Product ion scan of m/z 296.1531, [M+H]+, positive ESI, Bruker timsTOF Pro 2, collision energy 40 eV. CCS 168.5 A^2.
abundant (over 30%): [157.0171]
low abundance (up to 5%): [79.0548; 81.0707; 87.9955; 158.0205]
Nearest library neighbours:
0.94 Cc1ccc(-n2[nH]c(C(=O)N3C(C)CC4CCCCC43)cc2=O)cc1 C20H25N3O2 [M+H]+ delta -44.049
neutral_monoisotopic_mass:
295.1451
Which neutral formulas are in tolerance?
C15H22ClN3O (+2.3 ppm), C10H22FN5O2S (-6.8 ppm), C8H16F3N9 (-7.6 ppm); 21 CHNOPSFCl formulas within 10 ppm
Which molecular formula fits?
C15H22ClN3O
Write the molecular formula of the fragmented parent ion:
C15H23ClN3O+
Degree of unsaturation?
6
What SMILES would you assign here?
Cc1c(Cl)c(C(=O)N2CC3(CCC3)C2C(C)C)nn1C
